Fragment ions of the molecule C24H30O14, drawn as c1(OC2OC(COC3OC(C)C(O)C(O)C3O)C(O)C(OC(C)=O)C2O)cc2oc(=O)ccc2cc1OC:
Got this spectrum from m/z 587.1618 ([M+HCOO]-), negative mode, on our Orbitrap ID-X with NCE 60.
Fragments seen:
104.0267,29;148.0166,66 = C8H4O3-;176.0113,999 = C9H4O4-;191.0347,225 = C10H7O4-
